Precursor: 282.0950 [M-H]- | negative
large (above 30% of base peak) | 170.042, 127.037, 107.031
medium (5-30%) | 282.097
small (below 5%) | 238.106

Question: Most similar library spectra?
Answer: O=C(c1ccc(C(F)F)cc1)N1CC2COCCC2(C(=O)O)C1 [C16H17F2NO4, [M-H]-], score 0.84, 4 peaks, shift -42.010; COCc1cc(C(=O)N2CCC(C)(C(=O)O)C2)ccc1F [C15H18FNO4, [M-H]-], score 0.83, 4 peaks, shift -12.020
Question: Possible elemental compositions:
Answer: C14H15F2NO3 (+1.0 ppm), C7H15F2N7OS (-1.4 ppm), C11H20Cl2FN3 (+1.6 ppm), C11H22ClNO3S (+4.9 ppm), C9H18FN3O4S (+7.3 ppm); 26 CHNOPSFCl formulas within 10 ppm
Question: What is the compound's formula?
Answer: C14H15F2NO3
Question: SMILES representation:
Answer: O=C(NC1CCCC1C(=O)O)c1ccc(C(F)F)cc1
Question: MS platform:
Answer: Bruker timsTOF Pro 2
Question: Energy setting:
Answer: 40 eV
Question: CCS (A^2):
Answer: 166.8
